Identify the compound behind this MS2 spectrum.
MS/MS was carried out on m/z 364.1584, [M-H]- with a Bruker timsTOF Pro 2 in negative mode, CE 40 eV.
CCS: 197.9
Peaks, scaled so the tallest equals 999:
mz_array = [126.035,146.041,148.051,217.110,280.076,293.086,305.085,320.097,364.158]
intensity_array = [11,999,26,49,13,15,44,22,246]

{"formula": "C20H20FN5O", "name": "8-fluoro-N-[6-(4-methylpiperazin-1-yl)pyridin-3-yl]quinoline-6-carboxamide", "smiles": "CN1CCN(c2ccc(NC(=O)c3cc(F)c4ncccc4c3)cn2)CC1"}
